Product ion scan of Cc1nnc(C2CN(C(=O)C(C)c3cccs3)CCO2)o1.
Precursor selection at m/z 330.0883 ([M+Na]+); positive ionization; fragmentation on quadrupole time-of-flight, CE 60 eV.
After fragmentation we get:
78.047 61
94.041 999 C4H4N3+
111.026 767 C6H7S+
137.061 825
